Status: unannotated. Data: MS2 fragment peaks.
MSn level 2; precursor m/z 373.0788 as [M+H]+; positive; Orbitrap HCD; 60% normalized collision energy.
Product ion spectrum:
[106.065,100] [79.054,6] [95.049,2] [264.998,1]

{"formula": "C17H16N4O2S2", "smiles": "Cn1c2cc([S+](C)[O-])sc2c2cnn(Cc3cccc(N)c3)c(=O)c21"}
